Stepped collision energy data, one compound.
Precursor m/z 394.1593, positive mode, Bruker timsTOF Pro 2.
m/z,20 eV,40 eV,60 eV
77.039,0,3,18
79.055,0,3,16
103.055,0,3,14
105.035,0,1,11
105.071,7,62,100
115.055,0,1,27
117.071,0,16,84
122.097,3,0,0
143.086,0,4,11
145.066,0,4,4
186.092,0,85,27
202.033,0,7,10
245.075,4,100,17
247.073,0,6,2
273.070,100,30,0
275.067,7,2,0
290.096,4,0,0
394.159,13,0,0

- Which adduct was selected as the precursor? [M+H]+
- Empirical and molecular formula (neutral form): C22H23N3O2S
- SMILES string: Cc1c(-c2ccccc2)[nH]c(SC(C)C(=O)NC(C)c2ccccc2)nc1=O
